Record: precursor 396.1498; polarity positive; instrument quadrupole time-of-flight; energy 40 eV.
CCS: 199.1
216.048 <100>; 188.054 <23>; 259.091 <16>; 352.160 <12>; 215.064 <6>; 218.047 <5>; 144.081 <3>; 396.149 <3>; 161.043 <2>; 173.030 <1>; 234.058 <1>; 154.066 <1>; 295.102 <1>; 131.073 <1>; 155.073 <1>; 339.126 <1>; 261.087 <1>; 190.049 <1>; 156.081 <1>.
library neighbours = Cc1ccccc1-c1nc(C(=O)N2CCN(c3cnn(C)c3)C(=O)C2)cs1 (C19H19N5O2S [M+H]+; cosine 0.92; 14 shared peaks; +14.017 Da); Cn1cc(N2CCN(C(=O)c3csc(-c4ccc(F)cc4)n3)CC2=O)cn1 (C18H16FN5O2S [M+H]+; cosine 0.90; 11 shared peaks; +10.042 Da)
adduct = [M+H]+
candidate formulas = C15H25NO11 (-0.6 ppm), C20H21N5O2S (+2.3 ppm), C17H23Cl2N7 (+8.4 ppm); 128 CHNOPSFCl formulas within 10 ppm
formula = C20H21N5O2S
precursor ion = C20H22N5O2S+
fragments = 352.160 C19H22N5S+; 259.091 C14H15N2OS+; 216.048 C12H10NOS+; 215.064 C12H11N2S+; 188.054 C11H10NS+
smiles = Cc1ccc(-c2nc(C(=O)N3CCN(c4cnn(C)c4)C(=O)C3)cs2)c(C)c1
